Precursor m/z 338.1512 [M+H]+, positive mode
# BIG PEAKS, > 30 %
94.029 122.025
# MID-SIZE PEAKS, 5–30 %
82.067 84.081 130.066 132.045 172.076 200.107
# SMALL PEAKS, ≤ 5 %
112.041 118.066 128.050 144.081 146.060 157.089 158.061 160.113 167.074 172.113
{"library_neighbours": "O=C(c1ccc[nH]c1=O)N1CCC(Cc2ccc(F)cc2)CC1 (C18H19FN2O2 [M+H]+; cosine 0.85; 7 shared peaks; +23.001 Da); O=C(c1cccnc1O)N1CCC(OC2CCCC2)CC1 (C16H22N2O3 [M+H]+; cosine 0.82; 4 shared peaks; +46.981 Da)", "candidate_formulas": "C8H22ClF2N7O3 (-0.4 ppm), C19H19N3O3 (+3.8 ppm), C16H23ClF3NO (+5.6 ppm), C16H23N3O3S (-6.2 ppm), C14H28ClN3S2 (+7.7 ppm); 47 CHNOPSFCl formulas within 10 ppm", "formula": "C19H19N3O3", "fragments": "132.045 C8H6NO+, 122.025 C6H4NO2+, 94.029 C5H4NO+", "diagnostic_ions": "84.081 = tetrahydropyridinium (piperidine type)", "smiles": "O=C1Nc2ccccc2C1C1CCN(C(=O)c2cccnc2O)CC1", "instrument": "Bruker timsTOF Pro 2", "collision_energy": "60 eV", "ccs": "180.0"}
